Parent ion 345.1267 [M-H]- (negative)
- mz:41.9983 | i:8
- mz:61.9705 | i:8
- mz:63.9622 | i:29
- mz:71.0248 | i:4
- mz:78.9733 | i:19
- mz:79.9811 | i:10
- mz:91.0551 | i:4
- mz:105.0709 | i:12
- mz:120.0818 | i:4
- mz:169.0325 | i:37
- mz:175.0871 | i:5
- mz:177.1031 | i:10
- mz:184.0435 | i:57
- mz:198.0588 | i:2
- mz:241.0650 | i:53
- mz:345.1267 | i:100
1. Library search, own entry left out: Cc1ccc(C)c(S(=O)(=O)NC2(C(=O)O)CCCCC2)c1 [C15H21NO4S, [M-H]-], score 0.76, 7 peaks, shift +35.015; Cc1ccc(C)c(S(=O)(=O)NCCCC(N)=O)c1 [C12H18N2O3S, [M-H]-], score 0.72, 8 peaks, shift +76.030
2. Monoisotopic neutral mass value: 346.1351
3. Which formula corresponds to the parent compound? C18H22N2O3S
4. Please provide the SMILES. O=S(=O)(NCC(=O)NCCc1ccccc1)c1cc(C)ccc1C
5. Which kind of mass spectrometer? Orbitrap ID-X, MSn scans merged into one pseudo-MS2
6. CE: merged NCE 20/40/45/60
